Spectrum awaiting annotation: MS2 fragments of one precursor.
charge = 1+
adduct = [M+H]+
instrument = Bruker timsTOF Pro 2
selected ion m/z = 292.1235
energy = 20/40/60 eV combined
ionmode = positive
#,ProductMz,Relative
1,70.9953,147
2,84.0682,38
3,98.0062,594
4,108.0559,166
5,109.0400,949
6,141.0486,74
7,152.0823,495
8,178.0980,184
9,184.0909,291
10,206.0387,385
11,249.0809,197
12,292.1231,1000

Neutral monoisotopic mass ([M+H]+): 292.1235 - 1.0073 = 291.1162 Da
26 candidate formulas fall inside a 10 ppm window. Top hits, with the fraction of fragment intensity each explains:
C10H18FN5O2S -1.0 ppm, 89%
C11H22N3O2PS -2.8 ppm, 89%
C13H17N5OS +2.9 ppm, 100%
Best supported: C13H17N5OS, mass error +2.9 ppm, RDBE 8.
Given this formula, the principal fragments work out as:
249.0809 C11H13N4OS+, loss of C2H5N
184.0909 C8H14N3S+, loss of C5H4N2O
178.0980 C9H12N3O+, loss of C4H6N2S
152.0823 C7H10N3O+, loss of C6H8N2S
141.0486 C6H9N2S+, loss of C7H9N3O
109.0400 C5H5N2O+, loss of C8H13N3S
108.0559 C5H6N3+, loss of C8H12N2OS
98.0062 C4H4NS+, loss of C9H14N4O
84.0682 C4H8N2+, loss of C9H10N3OS
Substructure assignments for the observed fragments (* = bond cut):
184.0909 *N1CCN(Cc2cscn2)CC1
178.0980 *CCN(CC*)C(=O)c1cc(C)n[nH]1
109.0400 *C(=O)c1cc(C)n[nH]1
98.0062 *Cc1cscn1
The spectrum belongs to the C13H17N5OS compound Cc1cc(C(=O)N2CCN(Cc3cscn3)CC2)[nH]n1.
A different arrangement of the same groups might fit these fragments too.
